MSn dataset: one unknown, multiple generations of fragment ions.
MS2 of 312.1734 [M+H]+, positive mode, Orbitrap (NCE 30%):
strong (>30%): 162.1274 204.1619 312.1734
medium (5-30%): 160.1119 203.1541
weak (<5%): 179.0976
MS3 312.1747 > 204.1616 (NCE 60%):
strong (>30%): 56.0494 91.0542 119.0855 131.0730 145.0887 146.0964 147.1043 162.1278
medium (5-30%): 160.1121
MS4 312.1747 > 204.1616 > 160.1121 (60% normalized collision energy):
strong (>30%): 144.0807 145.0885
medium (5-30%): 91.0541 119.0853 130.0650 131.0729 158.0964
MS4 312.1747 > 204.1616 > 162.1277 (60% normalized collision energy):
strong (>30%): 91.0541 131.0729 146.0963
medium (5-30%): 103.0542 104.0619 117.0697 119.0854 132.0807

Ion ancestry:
C15H26N3O2S+ -(C2H6NO2S)-> C13H20N2+ -(C2H6N)-> C11H14N+
C15H26N3O2S+ -(C2H6NO2S)-> C13H20N2+ -(C2H4N)-> C11H16N+
Question: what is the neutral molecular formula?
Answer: C15H25N3O2S
Question: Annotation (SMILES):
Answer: Cc1cc(C)c(N2CCN(S(=O)(=O)N(C)C)CC2)c(C)c1
